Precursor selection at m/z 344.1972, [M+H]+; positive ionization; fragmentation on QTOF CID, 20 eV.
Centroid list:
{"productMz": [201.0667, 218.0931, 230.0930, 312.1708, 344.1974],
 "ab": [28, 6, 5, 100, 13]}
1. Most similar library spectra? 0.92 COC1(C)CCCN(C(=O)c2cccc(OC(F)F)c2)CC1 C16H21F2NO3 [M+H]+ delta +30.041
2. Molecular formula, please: C19H25N3O3
3. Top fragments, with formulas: 312.1708 C18H22N3O2+; 230.0930 C12H12N3O2+; 218.0931 C11H12N3O2+; 201.0667 C11H9N2O2+
4. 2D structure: COc1cn(-c2ccccc2)nc1C(=O)N1CCCC(C)(OC)CC1
